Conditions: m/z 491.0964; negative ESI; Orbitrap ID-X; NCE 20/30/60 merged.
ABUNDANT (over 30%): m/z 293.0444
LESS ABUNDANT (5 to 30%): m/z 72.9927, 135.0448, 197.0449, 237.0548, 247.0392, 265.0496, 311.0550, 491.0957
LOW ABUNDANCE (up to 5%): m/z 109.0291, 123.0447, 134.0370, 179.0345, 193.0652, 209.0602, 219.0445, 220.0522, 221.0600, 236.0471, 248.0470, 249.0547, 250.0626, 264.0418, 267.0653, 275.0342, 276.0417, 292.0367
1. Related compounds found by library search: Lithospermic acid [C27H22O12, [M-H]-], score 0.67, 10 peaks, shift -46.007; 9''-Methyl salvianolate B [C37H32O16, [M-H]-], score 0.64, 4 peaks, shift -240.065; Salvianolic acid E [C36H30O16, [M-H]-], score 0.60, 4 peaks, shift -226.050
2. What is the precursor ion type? [M-H]-
3. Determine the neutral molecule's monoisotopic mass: 492.1056
4. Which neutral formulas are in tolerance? C16H25F4N4O3PS2 (-1.0 ppm), C17H26Cl2N8OS2 (-2.3 ppm), C26H20O10 (-4.0 ppm), C15H24ClF6N2O5P (+4.3 ppm), C13H21F5N2O12 (+4.5 ppm); 257 CHNOPSFCl formulas within 5 ppm
5. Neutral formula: C26H20O10
6. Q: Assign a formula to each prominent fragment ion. 293.0444 C17H9O5-, 197.0449 C9H9O5-, 135.0448 C8H7O2-
7. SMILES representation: O=C(C=Cc1ccc(O)c2oc(-c3ccc(O)c(O)c3)cc12)OC(Cc1ccc(O)c(O)c1)C(=O)O
8. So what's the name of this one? Salvianolic acid C
